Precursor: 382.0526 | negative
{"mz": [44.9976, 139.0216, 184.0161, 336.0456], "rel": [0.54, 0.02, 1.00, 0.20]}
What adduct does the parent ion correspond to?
[M+HCOO]-
Mass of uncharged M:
337.0539
Composition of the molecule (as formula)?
C16H16ClNO3S
Interpreted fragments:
336.0456 C16H15ClNO3S-
Best-matching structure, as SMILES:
CC(=O)c1ccc(CCNC(=O)COc2ccc(Cl)cc2)s1
Instrument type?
Orbitrap ID-X
CE:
NCE 15
